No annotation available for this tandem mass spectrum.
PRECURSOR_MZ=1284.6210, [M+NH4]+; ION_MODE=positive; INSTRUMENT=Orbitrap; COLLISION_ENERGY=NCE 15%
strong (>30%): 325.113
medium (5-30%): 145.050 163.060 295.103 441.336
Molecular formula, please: C59H94O29. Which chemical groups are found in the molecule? carboxylic acid, ester, alcohol, glycoside. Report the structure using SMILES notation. OC1C(OC2C(O)C(COC3OC(CO)C(O)C(O)C3OC3OC(CO)C(O)C(O)C3O)OC(OC(=O)C34CCC(C)(C)CC3C3=CCC5C6(C)CCC(OC7OCC(O)C(O)C7O)C(C)(C(=O)O)C6CCC5(C)C3(C)CC4)C2O)OC(CO)C(O)C1O.
